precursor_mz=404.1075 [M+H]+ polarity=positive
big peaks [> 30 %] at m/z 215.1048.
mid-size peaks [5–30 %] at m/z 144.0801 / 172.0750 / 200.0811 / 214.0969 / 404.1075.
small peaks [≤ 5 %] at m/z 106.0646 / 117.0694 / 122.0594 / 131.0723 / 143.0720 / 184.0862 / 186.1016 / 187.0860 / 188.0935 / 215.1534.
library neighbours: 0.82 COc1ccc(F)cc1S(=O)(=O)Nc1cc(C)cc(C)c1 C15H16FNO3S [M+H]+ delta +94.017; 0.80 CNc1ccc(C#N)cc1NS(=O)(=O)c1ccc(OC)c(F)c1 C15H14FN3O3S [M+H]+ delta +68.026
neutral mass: 403.1002
candidate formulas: C19H18FN3O4S (0.0 ppm), C13H23ClF5NO3S (-1.3 ppm), C19H16ClF2N5O (-2.3 ppm), C12H22ClF4NO7 (-4.6 ppm); 91 CHNOPSFCl formulas within 5 ppm
formula: C19H18FN3O4S
fragments: 214.0969 C12H12N3O+, 200.0811 C11H10N3O+, 187.0860 C11H11N2O+
rdbe: 12
groups: methoxy; aniline nitrogen; sulfonamide; benzene ring; aryl fluoride
smiles: COc1ccc(-c2ccc(C)c(NS(=O)(=O)c3ccc(OC)c(F)c3)c2)nn1
instrument: Orbitrap ID-X
collision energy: stepped or merged NCE 20/45/60
